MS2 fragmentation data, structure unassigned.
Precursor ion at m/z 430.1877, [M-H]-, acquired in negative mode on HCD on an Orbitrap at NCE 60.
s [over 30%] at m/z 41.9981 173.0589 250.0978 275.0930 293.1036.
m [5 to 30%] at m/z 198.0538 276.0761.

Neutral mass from [M-H]-: 430.1877 + 1.0073 = 431.1950 Da.
Against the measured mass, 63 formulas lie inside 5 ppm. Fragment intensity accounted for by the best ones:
C18H26N9O2P +0.6 ppm, 100%
C24H25N5O3 -1.8 ppm, 100%
C15H27FN9O3P -2.0 ppm, 100%
C17H30F4N3O3P -2.6 ppm, 100%
C13H30FN7O6S -2.9 ppm, 97%
Fragment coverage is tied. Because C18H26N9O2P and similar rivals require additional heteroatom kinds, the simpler C24H25N5O3 is chosen (-1.8 ppm; RDBE 15).
Fragment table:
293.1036 C16H13N4O2-, loss of C8H11NO
275.0930 C16H11N4O-, loss of C8H13NO2
250.0978 C15H12N3O-, loss of C9H12N2O2
173.0589 C9H7N3O-, loss of C15H17N2O2
41.9981 CNO-, loss of C23H24N4O2; cyanate
Portions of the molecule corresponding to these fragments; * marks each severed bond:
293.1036 *n1nc(-c2ccc(Oc3ccccc3)cc2)c(C(N)=O)c1N
250.0978 *c1c(-c2ccc(Oc3ccccc3)cc2)nn(*)c1N
Name: Btk inhibitor 2; Formula: C24H25N5O3; SMILES: O=C(C=C)N1CCCC(n2nc(-c3ccc(Oc4ccccc4)cc3)c(C(N)=O)c2N)C1
